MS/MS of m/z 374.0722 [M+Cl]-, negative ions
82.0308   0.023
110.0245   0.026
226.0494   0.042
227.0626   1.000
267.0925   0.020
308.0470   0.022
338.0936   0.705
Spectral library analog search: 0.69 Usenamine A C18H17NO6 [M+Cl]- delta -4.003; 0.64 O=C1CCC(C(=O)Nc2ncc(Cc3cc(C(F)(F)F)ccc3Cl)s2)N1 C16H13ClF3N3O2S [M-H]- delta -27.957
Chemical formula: C18H14FN3O3
Predicted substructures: amide, lactam, benzene ring, aryl fluoride
Can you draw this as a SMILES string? C1(C(=O)Nc2ccc3nc(-c4ccc(F)cc4)oc3c2)CCC(=O)N1
Which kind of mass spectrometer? Bruker timsTOF Pro 2
Which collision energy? 40 eV
CCS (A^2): 267.5
